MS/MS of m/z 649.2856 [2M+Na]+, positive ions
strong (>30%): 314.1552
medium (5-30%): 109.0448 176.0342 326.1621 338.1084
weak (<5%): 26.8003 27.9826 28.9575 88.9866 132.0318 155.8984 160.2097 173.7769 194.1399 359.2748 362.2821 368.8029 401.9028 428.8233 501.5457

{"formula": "C19H20FNO2", "fragments": "109.0448 C7H6F+", "diagnostic_ions": "109.0448 = fluorobenzyl", "smiles": "O=C(NC(CO)Cc1ccc(F)cc1)C1(c2ccccc2)CC1", "instrument": "Bruker timsTOF Pro 2", "collision_energy": "20/40/60 eV combined", "ccs": "246.2"}
